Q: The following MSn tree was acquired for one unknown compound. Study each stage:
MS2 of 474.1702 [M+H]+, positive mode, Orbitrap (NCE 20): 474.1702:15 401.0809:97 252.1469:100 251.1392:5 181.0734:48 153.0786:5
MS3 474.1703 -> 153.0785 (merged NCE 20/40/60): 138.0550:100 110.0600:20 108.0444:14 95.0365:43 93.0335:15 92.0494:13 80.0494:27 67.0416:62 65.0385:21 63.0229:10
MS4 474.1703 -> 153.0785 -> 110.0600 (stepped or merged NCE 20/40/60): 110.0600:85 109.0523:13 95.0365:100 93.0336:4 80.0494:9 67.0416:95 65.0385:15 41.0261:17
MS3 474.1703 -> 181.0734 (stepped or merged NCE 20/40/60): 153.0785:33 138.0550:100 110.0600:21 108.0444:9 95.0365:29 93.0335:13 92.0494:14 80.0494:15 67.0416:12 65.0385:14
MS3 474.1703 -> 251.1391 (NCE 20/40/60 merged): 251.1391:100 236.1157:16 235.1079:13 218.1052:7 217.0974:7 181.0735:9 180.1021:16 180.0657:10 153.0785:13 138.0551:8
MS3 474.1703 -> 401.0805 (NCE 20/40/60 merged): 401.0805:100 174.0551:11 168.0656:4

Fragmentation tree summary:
C23H28N3O6S+ -(C15H17N2O4S)-> C8H11NO2+ -(C2H3O)-> C6H8NO+
C23H28N3O6S+ -(C14H17N2O3S)-> C9H11NO3+
C23H28N3O6S+ -(C10H9NO3S)-> C13H19N2O3+
C23H28N3O6S+ -(C4H11N)-> C19H17N2O6S+
{"formula": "C23H27N3O6S", "smiles": "c12cc(S(=O)(=O)Nc3cc(C(=O)N(CC)CC)cc(OC)c3OC)ccc1[nH]c(=O)cc2C"}
